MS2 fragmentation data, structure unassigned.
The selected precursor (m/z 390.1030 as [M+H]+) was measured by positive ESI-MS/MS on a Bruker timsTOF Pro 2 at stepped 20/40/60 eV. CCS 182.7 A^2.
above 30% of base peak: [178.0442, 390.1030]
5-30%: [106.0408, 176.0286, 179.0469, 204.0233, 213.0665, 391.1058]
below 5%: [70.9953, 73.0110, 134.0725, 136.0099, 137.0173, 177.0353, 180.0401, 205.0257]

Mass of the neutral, [M+H]+ basis: 390.1030 - 1.0073 = 389.0957 Da
Elemental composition C20H15N5O2S (+2.8 ppm, RDBE 16), picked from 150 formulas within 10 ppm.
The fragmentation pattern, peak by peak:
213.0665 C12H9N2O2+, loss of C8H7N3S
204.0233 C9H6N3OS+, loss of C11H10N2O
178.0442 C8H8N3S+, loss of C12H8N2O2
176.0286 C8H6N3S+, loss of C12H10N2O2
Annotation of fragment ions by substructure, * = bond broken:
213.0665 *C(=O)Nc1ccc(Oc2cccnc2)cc1
204.0233 *C(=O)c1sc(-c2ncccn2)nc1C
178.0442 *c1sc(-c2ncccn2)nc1C
176.0286 *c1sc(-c2ncccn2)nc1C
Conclusion: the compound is Cc1nc(-c2ncccn2)sc1C(=O)Nc1ccc(Oc2cccnc2)cc1, formula C20H15N5O2S.
